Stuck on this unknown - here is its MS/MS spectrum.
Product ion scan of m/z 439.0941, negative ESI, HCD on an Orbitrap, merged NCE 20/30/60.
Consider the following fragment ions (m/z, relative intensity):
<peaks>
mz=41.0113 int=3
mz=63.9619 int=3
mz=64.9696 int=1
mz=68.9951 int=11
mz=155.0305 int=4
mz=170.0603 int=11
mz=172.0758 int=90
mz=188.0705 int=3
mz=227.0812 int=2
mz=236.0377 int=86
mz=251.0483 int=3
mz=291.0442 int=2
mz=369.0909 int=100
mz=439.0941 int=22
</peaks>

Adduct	[M-H]-
Formula	C20H19F3N2O4S
Smiles	O=C1CCc2cc(S(=O)(=O)NCC(O)(c3ccccc3)C(F)(F)F)cc3c2N1CC3
